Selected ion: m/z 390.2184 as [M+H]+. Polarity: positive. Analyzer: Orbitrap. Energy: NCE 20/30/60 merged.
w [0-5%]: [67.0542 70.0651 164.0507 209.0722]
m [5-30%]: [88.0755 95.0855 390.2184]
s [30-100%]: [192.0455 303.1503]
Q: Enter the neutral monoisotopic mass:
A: 389.2115
Q: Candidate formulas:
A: C19H30F3N3S (-0.3 ppm), C21H28FN3O3 (-0.9 ppm), C23H32ClNO2 (-2.7 ppm), C16H31N5O4S (+3.7 ppm), C19H28ClN7 (+4.2 ppm); 29 CHNOPSFCl formulas within 5 ppm
Q: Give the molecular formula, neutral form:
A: C21H28FN3O3
Q: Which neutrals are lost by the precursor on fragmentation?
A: C4H9NO (morpholine) to 303.1503
Q: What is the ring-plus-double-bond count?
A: 9
Q: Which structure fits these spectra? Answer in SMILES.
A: O=C1CCc2cc(C(=O)NCC3(N4CCOCC4)CCCCC3)c(F)cc2N1
